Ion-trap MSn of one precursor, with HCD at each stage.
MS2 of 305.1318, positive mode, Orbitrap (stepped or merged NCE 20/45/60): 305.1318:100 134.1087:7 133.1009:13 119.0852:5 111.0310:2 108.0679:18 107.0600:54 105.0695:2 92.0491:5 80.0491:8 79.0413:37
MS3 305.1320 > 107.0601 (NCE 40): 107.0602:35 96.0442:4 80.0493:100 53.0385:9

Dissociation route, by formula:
C16H21N2O2S+ -(C10H14O2S)-> C6H7N2+
adduct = [M+H]+
formula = C16H20N2O2S
smiles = S(=O)(=O)(NCc1cccnc1)c1cc(C)c(C)c(C)c1C
name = (3-pyridylmethyl)[(2,3,4,5-tetramethylphenyl)sulfonyl]amine
